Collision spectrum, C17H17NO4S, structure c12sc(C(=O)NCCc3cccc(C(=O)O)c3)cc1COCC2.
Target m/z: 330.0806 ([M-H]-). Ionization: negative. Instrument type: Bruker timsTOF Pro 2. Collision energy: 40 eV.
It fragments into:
109.0114 999 C6H5S-
126.0025 37 C5H4NOS-
137.0085 26 C7H5OS-
139.0227 779 C7H7OS-
146.0614 27 C9H8NO-
152.0153 49
190.0449 35
190.0504 65 C10H8NO3-
230.0647 33 C13H12NOS-
